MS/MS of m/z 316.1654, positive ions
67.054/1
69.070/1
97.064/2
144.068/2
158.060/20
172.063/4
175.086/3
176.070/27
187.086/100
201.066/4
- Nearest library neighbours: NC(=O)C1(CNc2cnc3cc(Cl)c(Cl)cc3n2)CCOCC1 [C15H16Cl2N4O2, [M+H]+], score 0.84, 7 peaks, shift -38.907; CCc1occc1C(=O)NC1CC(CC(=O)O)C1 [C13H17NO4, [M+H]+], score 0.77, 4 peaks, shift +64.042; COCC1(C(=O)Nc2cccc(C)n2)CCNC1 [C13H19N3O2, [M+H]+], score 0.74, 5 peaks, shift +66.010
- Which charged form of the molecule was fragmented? [M+H]+
- Give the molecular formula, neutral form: C17H21N3O3
- Fragmentation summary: 187.086 C11H11N2O+; 172.063 C10H8N2O+; 158.060 C10H8NO+
- Moieties: amide, methoxy, benzene ring, pyridine
- Output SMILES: c1(NCC2(C(N)=O)CCOCC2)ccc2ccc(OC)cc2n1
- MS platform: Orbitrap ID-X
- Collision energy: 60% (normalized)
